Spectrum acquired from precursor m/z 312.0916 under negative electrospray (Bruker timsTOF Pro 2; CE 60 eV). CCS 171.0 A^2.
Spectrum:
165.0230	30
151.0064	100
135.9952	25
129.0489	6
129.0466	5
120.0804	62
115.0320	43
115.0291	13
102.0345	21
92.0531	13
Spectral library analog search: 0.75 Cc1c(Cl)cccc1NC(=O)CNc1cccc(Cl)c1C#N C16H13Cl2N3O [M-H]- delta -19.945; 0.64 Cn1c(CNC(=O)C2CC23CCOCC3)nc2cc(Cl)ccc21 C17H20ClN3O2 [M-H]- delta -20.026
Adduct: [M-H]-
Neutral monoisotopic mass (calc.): 313.0982
MolecularFormula: C17H16ClN3O
Any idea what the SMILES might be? CCc1ccccc1NC(=O)CNc1cccc(Cl)c1C#N
